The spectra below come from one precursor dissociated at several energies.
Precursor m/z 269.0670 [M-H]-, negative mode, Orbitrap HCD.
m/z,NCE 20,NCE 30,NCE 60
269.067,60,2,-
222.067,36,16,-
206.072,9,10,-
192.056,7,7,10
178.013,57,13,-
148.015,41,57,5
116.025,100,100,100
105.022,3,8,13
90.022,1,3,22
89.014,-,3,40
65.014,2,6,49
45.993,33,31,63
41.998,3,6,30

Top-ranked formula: C13H10N4O3
Candidate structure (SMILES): O=[N+]([O-])c1ccc(NCc2ccccc2)c2nonc12
